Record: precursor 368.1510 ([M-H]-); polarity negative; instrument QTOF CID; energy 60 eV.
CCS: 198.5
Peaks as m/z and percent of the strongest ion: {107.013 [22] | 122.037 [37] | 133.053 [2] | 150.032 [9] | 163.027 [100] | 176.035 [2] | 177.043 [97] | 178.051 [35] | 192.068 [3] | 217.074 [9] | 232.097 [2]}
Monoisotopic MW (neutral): 369.1576
Elemental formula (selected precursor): C21H22NO5-
Single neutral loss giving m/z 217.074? C9H11O2
Molecular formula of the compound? C21H23NO5
RDBE: 11
Present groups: carboxylic acid, amide, methoxy, benzene ring, piperidine
Putative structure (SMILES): COc1cc(C(=O)N2CCCC(C(=O)O)C2)ccc1OCc1ccccc1
